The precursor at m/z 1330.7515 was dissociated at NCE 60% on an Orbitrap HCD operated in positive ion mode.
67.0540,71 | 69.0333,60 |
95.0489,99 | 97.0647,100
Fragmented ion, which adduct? [M+NH4]+. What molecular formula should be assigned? C67H108O25. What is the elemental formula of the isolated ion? C67H112NO25+. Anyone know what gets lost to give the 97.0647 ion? C61H103NO24. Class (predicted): Lipids and lipid-like molecules > Steroids and steroid derivatives > Steroidal glycosides. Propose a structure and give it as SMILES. CC=C(C)C(=O)OC1CC2C(CC=C3CC(OC4CC(OC)C(OC5CC(OC)C(OC6CC(OC)C(OC7CC(OC)C(OC8CC(OC)C(OC9OC(CO)C(O)C(O)C9O)C(C)O8)C(C)O7)C(C)O6)C(C)O5)C(C)O4)CCC32C)C2(O)CCC(C(C)=O)C12C.
